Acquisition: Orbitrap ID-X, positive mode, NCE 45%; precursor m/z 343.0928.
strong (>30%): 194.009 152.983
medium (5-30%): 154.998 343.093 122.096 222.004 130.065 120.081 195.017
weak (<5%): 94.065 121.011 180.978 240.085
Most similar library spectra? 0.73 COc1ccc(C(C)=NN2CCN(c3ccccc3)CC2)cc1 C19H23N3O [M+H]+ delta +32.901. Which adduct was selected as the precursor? [M+H]+. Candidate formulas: C16H20FO3PS (+0.1 ppm), C23H12F2O (-0.3 ppm), C9H15F5N2O6 (+1.5 ppm), C18H18N2OS2 (-1.6 ppm); 52 CHNOPSFCl formulas within 5 ppm. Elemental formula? C18H18N2OS2. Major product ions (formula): 222.004 C10H8NOS2+; 195.017 C9H9NS2+; 194.009 C9H8NS2+; 130.065 C9H8N+; 122.096 C8H12N+; 120.081 C8H10N+; 94.065 C6H8N+. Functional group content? amide; benzene ring; thiophene; thiazole. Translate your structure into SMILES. C(=O)(Cc1sc(C)nc1-c1cccs1)Nc1ccccc1CC. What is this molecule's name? N-(2-ethylphenyl)-2-[2-methyl-4-(2-thienyl)-1,3-thiazol-5-yl]acetamide.
